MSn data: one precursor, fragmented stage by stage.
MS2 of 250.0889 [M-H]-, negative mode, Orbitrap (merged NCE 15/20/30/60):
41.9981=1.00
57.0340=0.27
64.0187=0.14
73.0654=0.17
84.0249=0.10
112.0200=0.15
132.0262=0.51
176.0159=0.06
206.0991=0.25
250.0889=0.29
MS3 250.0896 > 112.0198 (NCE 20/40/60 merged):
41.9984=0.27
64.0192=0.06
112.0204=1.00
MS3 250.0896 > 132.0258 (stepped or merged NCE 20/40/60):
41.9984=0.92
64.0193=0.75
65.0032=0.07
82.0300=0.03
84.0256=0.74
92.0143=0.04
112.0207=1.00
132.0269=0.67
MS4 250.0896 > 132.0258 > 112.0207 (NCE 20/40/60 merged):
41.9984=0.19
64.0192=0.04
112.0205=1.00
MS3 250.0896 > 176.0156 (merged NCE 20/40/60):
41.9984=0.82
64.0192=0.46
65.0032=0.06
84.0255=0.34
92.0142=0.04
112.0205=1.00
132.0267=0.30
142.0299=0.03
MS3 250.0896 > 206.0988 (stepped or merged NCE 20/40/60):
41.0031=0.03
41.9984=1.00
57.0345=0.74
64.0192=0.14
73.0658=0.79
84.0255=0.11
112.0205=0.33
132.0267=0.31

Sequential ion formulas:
C10H14F2NO4- -(CO2)-> C9H14F2NO2-
State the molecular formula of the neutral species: C10H15F2NO4. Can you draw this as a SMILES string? CC(C)(C)OC(=O)NCC1C(C(=O)O)C1(F)F.
